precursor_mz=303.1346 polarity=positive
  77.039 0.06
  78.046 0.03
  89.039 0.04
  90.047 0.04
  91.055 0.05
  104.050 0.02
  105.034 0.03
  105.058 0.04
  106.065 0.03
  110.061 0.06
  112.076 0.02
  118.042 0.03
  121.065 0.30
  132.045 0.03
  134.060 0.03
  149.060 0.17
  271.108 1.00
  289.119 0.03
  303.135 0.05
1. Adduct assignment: [M+H]+
2. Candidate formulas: C16H18N2O4 (+2.2 ppm), C17H19FN2S (+6.7 ppm), C9H15FN8O3 (+7.3 ppm), C16H19ClN4 (-8.3 ppm); 40 CHNOPSFCl formulas within 10 ppm
3. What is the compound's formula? C16H18N2O4
4. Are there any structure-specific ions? 91.055 = benzyl/tropylium, 77.039 = phenyl
5. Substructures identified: ester, amide, methoxy, benzene ring
6. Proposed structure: COC(=O)c1ccc(CNC(=O)Cc2c(C)noc2C)cc1
7. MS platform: Bruker timsTOF Pro 2
8. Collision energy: 20/40/60 eV combined
9. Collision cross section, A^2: 160.6
